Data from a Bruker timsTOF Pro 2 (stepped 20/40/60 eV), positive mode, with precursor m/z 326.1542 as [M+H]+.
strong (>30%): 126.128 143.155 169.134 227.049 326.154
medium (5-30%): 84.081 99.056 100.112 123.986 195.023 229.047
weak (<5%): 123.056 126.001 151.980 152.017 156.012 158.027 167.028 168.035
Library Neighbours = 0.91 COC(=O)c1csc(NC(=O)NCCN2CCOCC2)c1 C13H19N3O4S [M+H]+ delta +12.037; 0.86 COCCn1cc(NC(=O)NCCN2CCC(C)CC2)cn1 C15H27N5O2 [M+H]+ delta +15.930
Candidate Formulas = C20H20FNO2 (-2.7 ppm), C15H23N3O3S (+2.8 ppm), C13H25FNO5P (+4.6 ppm), C10H24ClN7OS (+5.4 ppm), C17H24ClNO3 (+7.5 ppm); 36 CHNOPSFCl formulas within 10 ppm
Formula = C15H23N3O3S
Precursor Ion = C15H24N3O3S+
Diagnostic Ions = 84.081 = tetrahydropyridinium (piperidine type)
Name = methyl 5-({[2-(4-methylpiperidin-1-yl)ethyl]carbamoyl}amino)thiophene-3-carboxylate
Smiles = COC(=O)c1csc(NC(=O)NCCN2CCC(C)CC2)c1
